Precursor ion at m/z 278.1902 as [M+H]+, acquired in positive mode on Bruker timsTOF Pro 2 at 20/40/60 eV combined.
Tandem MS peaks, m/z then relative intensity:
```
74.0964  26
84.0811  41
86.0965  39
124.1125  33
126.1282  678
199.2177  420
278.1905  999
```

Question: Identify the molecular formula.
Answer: C12H27N3O2S
Question: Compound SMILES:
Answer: CCN(CC)CCCC1CCN(S(N)(=O)=O)CC1
